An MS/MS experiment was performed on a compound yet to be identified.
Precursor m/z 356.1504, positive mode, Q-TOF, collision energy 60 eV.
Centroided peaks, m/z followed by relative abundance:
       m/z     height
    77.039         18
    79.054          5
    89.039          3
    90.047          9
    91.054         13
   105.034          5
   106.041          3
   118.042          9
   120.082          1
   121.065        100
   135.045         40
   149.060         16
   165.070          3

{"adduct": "[M+H]+", "neutral_mass": "355.1420", "precursor_ion": "C20H22NO5+", "fragments": "149.060 C9H9O2+, 135.045 C8H7O2+, 121.065 C8H9O+, 91.054 C7H7+, 77.039 C6H5+", "diagnostic_ions": "135.045 = methylenedioxybenzyl or methoxybenzoyl, 105.034 = benzoyl, 91.054 = benzyl/tropylium, 77.039 = phenyl", "formula": "C20H21NO5", "rdbe": "11", "groups": "ester, amide, methoxy, benzene ring", "smiles": "c1cc(CCC(=O)N(C)Cc2ccc(C(=O)OC)cc2)cc2c1OCO2"}
